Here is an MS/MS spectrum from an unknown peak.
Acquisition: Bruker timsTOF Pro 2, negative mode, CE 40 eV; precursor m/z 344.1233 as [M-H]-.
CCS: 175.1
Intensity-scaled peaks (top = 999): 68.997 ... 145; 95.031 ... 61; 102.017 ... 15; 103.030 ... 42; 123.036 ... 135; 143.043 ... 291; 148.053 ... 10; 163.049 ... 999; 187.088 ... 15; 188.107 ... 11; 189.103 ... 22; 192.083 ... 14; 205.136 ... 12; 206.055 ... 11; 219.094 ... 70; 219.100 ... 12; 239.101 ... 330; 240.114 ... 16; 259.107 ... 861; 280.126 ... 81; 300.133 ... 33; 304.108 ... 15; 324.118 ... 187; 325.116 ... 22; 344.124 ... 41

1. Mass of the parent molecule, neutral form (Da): 345.1300
2. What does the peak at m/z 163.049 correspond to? C6H6F3N2-
3. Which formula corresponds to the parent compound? C15H18F3N3O3
4. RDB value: 7
5. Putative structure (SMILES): Cc1nn(CC(F)(F)F)cc1C(=O)N1CCC2(CC1)CC2C(=O)O
